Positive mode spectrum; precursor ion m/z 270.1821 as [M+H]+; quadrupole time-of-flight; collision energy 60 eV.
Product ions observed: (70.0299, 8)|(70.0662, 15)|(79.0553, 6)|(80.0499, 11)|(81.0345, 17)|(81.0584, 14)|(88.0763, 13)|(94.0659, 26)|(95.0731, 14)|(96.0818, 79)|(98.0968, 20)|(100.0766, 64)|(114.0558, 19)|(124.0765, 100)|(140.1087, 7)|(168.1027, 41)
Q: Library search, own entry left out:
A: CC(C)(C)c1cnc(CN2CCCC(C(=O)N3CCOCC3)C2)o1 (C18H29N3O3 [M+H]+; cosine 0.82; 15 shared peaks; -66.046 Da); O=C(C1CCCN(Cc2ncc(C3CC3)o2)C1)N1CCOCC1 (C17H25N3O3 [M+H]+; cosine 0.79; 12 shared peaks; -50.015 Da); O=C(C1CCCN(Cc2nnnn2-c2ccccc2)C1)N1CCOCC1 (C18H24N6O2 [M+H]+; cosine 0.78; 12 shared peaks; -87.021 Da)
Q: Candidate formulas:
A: C10H24FN3O4 (-1.0 ppm), C13H23N3O3 (+3.3 ppm), C13H23F4N (-6.8 ppm), C7H24N7O2P (+7.1 ppm), C13H26ClF2N (+9.8 ppm); 8 CHNOPSFCl formulas within 10 ppm
Q: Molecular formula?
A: C13H23N3O3
Q: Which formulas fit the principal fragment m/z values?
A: 168.1027 C9H14NO2+, 124.0765 C7H10NO+, 114.0558 C5H8NO2+, 100.0766 C5H10NO+, 98.0968 C6H12N+, 96.0818 C6H10N+, 94.0659 C6H8N+, 81.0345 C5H5O+
Q: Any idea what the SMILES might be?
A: C1(C(=O)N2CCOCC2)CCCN(CC(=O)NC)C1
